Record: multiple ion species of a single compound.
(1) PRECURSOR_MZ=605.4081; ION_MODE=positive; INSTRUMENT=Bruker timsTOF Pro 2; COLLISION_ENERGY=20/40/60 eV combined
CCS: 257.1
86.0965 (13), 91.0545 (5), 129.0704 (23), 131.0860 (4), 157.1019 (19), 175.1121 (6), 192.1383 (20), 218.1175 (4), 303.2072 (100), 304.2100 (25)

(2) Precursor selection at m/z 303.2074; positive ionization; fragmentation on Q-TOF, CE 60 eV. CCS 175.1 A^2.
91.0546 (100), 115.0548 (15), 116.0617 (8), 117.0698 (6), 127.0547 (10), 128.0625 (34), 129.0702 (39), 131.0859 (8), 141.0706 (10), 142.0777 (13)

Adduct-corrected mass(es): 302.2004 from 605.4081 as [2M+H]+, 302.2001 from 303.2074 as [M+H]+.
1. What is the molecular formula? C18H26N2O2
2. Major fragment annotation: from the [2M+H]+ precursor, 303.2072 C18H27N2O2+; 192.1383 C12H18NO+; 157.1019 C12H13+; 129.0704 C10H9+; 86.0965 C5H12N+
3. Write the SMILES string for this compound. O=C(NCC1CCC1)NCC1(c2ccccc2)CCOCC1
